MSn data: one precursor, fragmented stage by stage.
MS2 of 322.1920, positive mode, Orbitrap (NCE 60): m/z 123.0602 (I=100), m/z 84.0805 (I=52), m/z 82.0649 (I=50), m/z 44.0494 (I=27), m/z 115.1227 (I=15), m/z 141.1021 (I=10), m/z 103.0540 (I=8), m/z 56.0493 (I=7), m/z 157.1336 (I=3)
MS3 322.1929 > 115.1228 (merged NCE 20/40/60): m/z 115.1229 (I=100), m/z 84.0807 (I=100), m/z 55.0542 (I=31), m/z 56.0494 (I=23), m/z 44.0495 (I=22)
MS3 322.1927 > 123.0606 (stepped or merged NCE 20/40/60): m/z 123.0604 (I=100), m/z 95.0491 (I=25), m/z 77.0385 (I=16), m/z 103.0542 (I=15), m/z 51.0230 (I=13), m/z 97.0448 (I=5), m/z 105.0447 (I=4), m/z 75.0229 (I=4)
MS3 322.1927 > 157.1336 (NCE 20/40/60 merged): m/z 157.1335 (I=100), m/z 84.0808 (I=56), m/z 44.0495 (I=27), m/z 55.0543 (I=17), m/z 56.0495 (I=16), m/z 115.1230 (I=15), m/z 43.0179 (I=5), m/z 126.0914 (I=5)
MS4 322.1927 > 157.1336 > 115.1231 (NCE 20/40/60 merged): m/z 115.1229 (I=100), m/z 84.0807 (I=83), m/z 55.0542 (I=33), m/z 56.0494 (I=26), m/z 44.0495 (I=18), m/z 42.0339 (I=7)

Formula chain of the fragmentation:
C17H25FN3O2+ -(C11H10FNO2)-> C6H15N2+
C17H25FN3O2+ -(C9H17N3O2)-> C8H8F+
C17H25FN3O2+ -(C9H8FNO)-> C8H17N2O+ -(C2H2O)-> C6H15N2+
ADDUCT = [M+H]+
FORMULA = C17H24FN3O2
SMILES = CC(=O)N1CCC(CN(C)C(=O)NCc2ccc(F)c(C)c2)C1
